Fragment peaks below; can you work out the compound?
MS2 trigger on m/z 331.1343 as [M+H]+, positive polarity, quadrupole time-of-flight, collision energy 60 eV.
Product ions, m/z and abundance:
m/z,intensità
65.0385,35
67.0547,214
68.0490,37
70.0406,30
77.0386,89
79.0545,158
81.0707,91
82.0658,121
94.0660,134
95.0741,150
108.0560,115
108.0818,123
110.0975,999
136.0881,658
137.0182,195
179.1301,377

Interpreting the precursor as [M+H]+ gives M = 331.1343 - 1.0073, i.e. 330.1270 Da.
Mass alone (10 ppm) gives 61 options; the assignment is C15H18N6OS, error +2.3 ppm, RDBE 10.
Proposed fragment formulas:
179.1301 C9H15N4+, loss of C6H4N2OS
137.0182 C6H5N2S+, loss of C9H14N4O
136.0881 C7H10N3+, loss of C8H9N3OS
110.0975 C7H12N+, loss of C8H7N5OS
67.0547 C5H7+, loss of C10H12N6OS
Matched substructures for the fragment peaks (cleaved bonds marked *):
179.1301 *CN1CCCC(Cn2cncn2)C1
110.0975 *CC1CCCN(C*)C1
Output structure c1ncn(CC2CCCN(Cc3nc(-c4ccsc4)no3)C2)n1, formula C15H18N6OS.
